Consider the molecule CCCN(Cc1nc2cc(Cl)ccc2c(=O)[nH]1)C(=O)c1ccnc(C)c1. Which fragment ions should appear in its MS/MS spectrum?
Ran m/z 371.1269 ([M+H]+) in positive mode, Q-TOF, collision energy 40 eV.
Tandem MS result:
below 5%: 65.0389,94.0655 [C6H8N+],181.0170 [C8H6ClN2O+],250.0755 [C12H13ClN3O+],311.0696 [C16H12ClN4O+]
5-30%: 208.0280 [C9H7ClN3O+]
above 30% of base peak: 92.0498 [C6H6N+],120.0447 [C7H6NO+]
CCS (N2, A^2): 191.8
